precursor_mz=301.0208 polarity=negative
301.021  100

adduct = [M-H]-
formula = C15H11ClN2OS
instrument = Orbitrap ID-X
collision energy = 20% (normalized)
